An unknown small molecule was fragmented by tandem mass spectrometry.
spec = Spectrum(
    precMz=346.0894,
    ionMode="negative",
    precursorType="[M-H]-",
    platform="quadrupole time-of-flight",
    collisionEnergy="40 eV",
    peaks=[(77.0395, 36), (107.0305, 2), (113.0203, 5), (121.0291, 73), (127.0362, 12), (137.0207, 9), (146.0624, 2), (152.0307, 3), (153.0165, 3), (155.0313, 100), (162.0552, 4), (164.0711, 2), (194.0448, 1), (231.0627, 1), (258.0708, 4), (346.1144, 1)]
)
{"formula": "C18H15F2NO4", "groups": "carboxylic acid, amide, benzene ring, morpholine, aryl fluoride", "smiles": "O=C(O)c1cccc(C(=O)N2CCOC(c3ccc(F)c(F)c3)C2)c1"}
